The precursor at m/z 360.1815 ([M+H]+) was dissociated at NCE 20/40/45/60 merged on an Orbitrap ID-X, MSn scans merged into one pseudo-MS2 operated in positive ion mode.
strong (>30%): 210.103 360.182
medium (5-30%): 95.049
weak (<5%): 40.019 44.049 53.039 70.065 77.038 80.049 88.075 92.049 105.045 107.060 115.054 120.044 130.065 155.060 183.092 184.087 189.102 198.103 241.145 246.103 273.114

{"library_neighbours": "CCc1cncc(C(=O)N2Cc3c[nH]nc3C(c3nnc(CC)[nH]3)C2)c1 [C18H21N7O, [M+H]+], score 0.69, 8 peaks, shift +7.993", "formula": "C21H21N5O", "groups": "amide; benzene ring; pyridine", "smiles": "CN(C(=O)Cc1cccnc1)C1CN(c2ccc(-c3ccccc3)nn2)C1"}
